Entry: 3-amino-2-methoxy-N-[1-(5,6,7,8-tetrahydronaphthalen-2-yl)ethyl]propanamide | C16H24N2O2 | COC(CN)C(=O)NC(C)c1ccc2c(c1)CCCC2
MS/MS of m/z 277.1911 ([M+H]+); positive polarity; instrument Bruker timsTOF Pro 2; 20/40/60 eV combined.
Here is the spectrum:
**tall, above 30% of base peak** 117.070 [C9H9+],159.117 [C12H15+]
**medium, 5-30%** 91.054 [C7H7+],115.054 [C9H7+],119.082 [C4H11N2O2+],131.086 [C10H11+]
**short, below 5%** 102.055 [C4H8NO2+],116.062 [C9H8+],129.070 [C10H9+],130.078 [C10H10+]
